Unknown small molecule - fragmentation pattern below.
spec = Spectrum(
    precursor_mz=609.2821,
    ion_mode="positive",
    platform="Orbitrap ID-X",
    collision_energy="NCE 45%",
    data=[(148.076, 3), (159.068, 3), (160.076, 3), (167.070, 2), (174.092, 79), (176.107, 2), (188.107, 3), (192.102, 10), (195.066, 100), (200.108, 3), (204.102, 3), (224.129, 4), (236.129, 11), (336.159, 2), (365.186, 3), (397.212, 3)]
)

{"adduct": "[M+H]+", "formula": "C33H40N2O9", "class": "Alkaloids and derivatives > Yohimbine alkaloids", "name": "reserpine", "smiles": "C12CC3C(CC(OC(=O)c4cc(OC)c(OC)c(OC)c4)C(OC)C3C(=O)OC)CN1CCc1c2[nH]c2cc(OC)ccc12"}
